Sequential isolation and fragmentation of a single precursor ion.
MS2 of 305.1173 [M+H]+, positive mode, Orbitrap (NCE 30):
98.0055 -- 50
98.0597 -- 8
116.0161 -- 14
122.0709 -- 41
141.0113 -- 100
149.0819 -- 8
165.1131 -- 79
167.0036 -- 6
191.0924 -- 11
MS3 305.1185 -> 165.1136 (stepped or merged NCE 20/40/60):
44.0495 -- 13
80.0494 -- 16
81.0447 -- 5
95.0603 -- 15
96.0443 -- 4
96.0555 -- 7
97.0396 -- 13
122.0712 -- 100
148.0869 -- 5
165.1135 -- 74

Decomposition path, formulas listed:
C13H17N6OS+ -(C5H4N2OS)-> C8H13N4+
State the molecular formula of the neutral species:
C13H16N6OS
Assigned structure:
O=C(NCc1nccs1)N1CCN(c2ncccn2)CC1
